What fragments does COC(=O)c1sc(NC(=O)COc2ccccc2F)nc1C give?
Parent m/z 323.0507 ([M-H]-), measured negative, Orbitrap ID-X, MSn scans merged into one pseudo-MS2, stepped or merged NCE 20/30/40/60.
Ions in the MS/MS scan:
dominant (over 30%): 111.0248 [C6H4FO-],323.0501 [C14H12FN2O4S-]
intermediate (5 to 30%): 57.9755,65.0032,91.0189 [C6H3O-],117.0458,135.0364,145.0406,172.0070,211.0179 [C8H7N2O3S-],265.0447 [C12H10FN2O2S-],275.0493 [C13H11N2O3S-]
